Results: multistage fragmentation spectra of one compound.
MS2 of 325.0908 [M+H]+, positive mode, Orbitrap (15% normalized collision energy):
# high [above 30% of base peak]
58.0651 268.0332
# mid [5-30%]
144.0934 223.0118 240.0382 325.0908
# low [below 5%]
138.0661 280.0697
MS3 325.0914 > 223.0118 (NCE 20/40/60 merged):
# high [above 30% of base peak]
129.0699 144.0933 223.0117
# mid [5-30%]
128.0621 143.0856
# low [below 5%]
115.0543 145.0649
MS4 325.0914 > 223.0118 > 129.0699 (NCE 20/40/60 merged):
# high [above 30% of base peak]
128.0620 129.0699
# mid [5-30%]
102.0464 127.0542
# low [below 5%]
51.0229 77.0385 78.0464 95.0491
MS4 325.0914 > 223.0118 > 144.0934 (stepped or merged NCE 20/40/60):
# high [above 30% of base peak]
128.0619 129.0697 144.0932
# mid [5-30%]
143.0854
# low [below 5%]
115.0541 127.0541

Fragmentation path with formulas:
C15H22BrN2O+ -(C4H10N2O)-> C11H12Br+ -(CH3Br)-> C10H9+
C15H22BrN2O+ -(C4H10N2O)-> C11H12Br+ -(Br)-> C11H12+
- Top-ranked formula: C15H21BrN2O
- Give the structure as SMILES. CC(C)(N)C(=O)NCC1(Cc2cccc(Br)c2)CC1
